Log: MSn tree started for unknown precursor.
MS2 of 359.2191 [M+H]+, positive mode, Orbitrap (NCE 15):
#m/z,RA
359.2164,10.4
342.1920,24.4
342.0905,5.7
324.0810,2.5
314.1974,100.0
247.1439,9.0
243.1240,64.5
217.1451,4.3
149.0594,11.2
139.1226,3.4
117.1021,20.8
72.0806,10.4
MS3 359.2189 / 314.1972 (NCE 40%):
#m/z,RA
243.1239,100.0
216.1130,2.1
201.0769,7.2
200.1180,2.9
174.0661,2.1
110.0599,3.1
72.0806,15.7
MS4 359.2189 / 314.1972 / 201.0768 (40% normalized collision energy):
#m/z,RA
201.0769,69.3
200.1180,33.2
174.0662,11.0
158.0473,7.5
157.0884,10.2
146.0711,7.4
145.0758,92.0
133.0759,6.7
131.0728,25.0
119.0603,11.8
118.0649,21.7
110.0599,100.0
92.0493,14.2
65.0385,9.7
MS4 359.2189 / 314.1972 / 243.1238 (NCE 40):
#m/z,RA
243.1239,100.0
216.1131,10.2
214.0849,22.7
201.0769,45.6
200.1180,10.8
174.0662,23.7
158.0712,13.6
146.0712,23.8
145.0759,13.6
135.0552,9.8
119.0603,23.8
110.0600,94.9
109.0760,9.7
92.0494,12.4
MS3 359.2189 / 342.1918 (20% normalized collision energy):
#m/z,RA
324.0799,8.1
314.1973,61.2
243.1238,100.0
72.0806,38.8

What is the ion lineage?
C18H27N6O2+, minus CH3NO gives C17H24N5O+, minus C7H15N gives C10H9N4O+
C18H27N6O2+, minus CH3NO gives C17H24N5O+, minus C4H9N gives C13H15N4O+
C18H27N6O2+, minus H3N gives C18H24N5O2+
- State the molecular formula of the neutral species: C18H26N6O2
- Annotated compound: (2S)-2-({[1-(4-methylpyridin-2-yl)-5-propyl-1H-pyrazol-4-yl]carbamoyl}amino)pentanamide
- Best-matching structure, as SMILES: CCCc1c(NC(=O)NC(CCC)C(N)=O)cnn1-c1cc(C)ccn1
